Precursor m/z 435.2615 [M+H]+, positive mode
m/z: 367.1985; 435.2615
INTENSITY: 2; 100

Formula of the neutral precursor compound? C23H30N8O
Likely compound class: Piperazines
Title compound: Ribociclib
What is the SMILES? CN(C)C(=O)c1cc2cnc(Nc3ccc(N4CCNCC4)cn3)nc2n1C1CCCC1
Which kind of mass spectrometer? Orbitrap ID-X
CE: NCE 20
